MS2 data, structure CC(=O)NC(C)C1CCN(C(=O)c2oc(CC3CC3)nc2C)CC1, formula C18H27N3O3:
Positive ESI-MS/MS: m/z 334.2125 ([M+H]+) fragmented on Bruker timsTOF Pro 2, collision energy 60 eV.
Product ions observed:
strong (>30%): 108.0817 [C7H10N+] 136.0767 [C8H10NO+]
medium (5-30%): 67.0548 [C5H7+] 82.0657 [C5H8N+] 92.0501 [C6H6N+] 95.0860 [C7H11+] 96.0815 [C6H10N+] 110.0969 [C7H12N+] 112.1125 [C7H14N+] 164.0714 [C9H10NO2+]
weak (<5%): 79.0550 [C6H7+] 80.0498 [C5H6N+] 81.0701 [C6H9+] 82.0291 [C4H4NO+] 84.0812 [C5H10N+] 91.0549 [C7H7+] 93.0581 [C6H7N+] 93.0706 [C7H9+] 94.0659 [C6H8N+] 107.0732 [C7H9N+]
